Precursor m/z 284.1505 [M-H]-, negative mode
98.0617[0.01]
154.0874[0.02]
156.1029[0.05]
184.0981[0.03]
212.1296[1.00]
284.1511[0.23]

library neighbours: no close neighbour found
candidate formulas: C14H23NO5 (+0.5 ppm), C12H25F2NO2S (+1.3 ppm), C15H27NS2 (-2.5 ppm); 15 CHNOPSFCl formulas within 10 ppm
formula: C14H23NO5
precursor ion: C14H22NO5-
smiles: CCOC1CC1C(=O)N(CCC(=O)O)C1CCOCC1
instrument: Bruker timsTOF Pro 2
collision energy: stepped 20/40/60 eV
ccs: 172.5
